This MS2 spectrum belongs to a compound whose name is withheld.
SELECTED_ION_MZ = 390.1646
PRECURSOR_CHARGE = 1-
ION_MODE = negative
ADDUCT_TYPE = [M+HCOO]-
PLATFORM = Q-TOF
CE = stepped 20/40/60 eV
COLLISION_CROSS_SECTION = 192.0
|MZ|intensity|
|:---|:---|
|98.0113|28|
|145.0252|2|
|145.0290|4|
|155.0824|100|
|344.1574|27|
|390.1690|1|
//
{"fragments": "344.1574 C16H21F3N3O2-, 155.0824 C7H11N2O2-, 98.0113 C3H2N2O2-", "neutral_losses": "CH2O2 (formic acid from the adduct) to 344.1574", "formula": "C16H22F3N3O2", "rdbe": "6", "smiles": "CN(Cc1ccccc1C(F)(F)F)C(=O)C(NC(N)=O)C(C)(C)C"}
